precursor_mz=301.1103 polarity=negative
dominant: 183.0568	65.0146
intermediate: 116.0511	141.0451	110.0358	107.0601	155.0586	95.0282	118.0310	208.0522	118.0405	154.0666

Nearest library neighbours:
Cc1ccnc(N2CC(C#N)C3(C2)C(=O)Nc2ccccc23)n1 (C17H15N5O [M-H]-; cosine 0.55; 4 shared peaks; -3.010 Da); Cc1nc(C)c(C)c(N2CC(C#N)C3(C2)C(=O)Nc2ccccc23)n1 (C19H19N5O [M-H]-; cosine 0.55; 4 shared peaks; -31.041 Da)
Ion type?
[M-H]-
Neutral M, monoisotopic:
302.1179
Suggest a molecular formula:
C15H15FN4O2
Fragment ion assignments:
208.0522 C12H6N3O-; 155.0586 C5H7N4O2-; 116.0511 C8H6N-; 110.0358 C4H4N3O-; 65.0146 C3HN2-
Structure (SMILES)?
NC(=O)c1cc(C(=O)N(Cc2ccccc2F)C2CC2)n[nH]1
Instrument:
Bruker timsTOF Pro 2
CE:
60 eV
CCS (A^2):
172.0
